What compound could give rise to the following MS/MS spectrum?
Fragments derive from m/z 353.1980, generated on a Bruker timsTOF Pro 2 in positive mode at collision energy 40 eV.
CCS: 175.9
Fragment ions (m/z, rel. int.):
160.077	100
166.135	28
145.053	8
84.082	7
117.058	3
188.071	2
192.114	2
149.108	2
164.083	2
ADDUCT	[M+H]+
PRECURSOR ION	C20H25N4O2+
FORMULA	C20H24N4O2
SMILES	COc1ccc2[nH]cc(CC(=O)N3CCC(c4ccnn4C)CC3)c2c1
NAME	2-(5-methoxy-1H-indol-3-yl)-1-[4-(1-methyl-1H-pyrazol-5-yl)piperidin-1-yl]ethan-1-one
